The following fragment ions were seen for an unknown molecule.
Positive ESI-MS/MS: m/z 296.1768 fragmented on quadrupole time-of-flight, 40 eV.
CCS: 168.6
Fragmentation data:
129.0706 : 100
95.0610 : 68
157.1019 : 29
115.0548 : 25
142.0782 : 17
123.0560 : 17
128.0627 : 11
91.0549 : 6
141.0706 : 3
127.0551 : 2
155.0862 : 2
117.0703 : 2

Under [M+H]+, neutral M equals 296.1768 - 1.0073 = 295.1695 Da.
There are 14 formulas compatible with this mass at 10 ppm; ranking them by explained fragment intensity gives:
C18H21N3O +3.6 ppm, 100%
C15H22FN3O2 -0.3 ppm, 97%
C15H25N3OS -7.8 ppm, 97%
With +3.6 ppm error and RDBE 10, C18H21N3O fits the fragments better than the alternatives.
Consistent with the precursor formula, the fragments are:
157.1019 C12H13+, loss of C6H9N3O
142.0782 C11H10+, loss of C7H12N3O
129.0706 C10H9+, loss of C8H13N3O
115.0548 C9H7+, loss of C9H15N3O
95.0610 C5H7N2+, loss of C13H15NO
Portions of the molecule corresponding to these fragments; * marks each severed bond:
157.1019 *CC1CC12CCc1ccccc12
142.0782 *C1CC12CCc1ccccc12
129.0706 *CC1(*)CCc2ccccc21
115.0548 *C1(*)CCc2ccccc21
Record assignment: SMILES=Cc1cc(CC(=O)NCC2CC23CCc2ccccc23)n[nH]1; formula=C18H21N3O
Stereochemistry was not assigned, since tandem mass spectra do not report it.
